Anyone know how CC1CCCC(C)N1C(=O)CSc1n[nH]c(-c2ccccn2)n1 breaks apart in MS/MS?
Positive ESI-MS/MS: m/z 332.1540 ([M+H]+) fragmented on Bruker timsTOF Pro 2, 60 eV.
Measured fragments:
m/z: 105.046 Int.: 999, m/z: 78.034 Int.: 330, m/z: 132.057 Int.: 161, m/z: 112.113 Int.: 152, m/z: 92.050 Int.: 92, m/z: 122.007 Int.: 57, m/z: 114.128 Int.: 52, m/z: 191.039 Int.: 41, m/z: 163.033 Int.: 31, m/z: 70.065 Int.: 27, m/z: 147.067 Int.: 24
